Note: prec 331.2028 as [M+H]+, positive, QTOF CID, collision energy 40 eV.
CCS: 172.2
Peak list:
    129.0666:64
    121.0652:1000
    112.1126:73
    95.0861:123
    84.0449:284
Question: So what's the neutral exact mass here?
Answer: 330.1943
Question: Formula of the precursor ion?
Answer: C19H27N2O3+
Question: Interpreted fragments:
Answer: 129.0666 C5H9N2O2+, 121.0652 C8H9O+, 112.1126 C7H14N+, 95.0861 C7H11+, 84.0449 C4H6NO+
Question: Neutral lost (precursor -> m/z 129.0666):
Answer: C14H18O
Question: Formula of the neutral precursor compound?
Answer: C19H26N2O3
Question: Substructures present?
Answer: amide, lactam, methoxy, benzene ring
Question: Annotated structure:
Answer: COc1ccc(C2(CNC(=O)C3CCC(=O)N3)CCCCC2)cc1
